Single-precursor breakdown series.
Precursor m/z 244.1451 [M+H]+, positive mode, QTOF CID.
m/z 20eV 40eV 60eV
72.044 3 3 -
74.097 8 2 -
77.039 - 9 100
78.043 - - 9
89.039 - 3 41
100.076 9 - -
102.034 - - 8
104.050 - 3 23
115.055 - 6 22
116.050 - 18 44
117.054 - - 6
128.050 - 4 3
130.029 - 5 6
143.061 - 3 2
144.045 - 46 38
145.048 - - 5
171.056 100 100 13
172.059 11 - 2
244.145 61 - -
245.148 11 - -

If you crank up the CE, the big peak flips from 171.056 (C10H7N2O+) to 77.039 (C6H5+).
Fragments	171.056 C10H7N2O+, 77.039 C6H5+
Formula	C14H17N3O
Smiles	CCN(CC)C(=O)c1c[nH]nc1-c1ccccc1
